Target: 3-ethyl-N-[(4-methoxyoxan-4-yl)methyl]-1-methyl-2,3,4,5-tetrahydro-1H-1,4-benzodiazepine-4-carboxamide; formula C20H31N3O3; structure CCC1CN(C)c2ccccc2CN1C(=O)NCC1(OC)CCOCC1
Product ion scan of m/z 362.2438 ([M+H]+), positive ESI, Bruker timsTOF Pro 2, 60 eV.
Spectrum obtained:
{91.055 : 0.19 "C7H7+"; 106.066 : 0.19 "C7H8N+"; 107.073 : 0.24 "C7H9N+"; 118.066 : 0.24 "C8H8N+"; 119.073 : 0.12 "C8H9N+"; 120.081 : 0.53 "C8H10N+"; 121.089 : 0.31 "C8H11N+"; 122.097 : 0.31 "C8H12N+"; 131.073 : 0.08 "C9H9N+"; 132.081 : 0.37 "C9H10N+"; 134.097 : 1.00 "C9H12N+"; 144.081 : 0.57 "C10H10N+"; 145.087 : 0.42; 146.095 : 0.19; 158.097 : 0.39 "C11H12N+"; 159.101 : 0.45; 160.109 : 0.11; 162.124 : 0.27; 173.072 : 0.09 "C10H9N2O+"; 174.129 : 0.22 "C12H16N+"}
CCS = 181.3
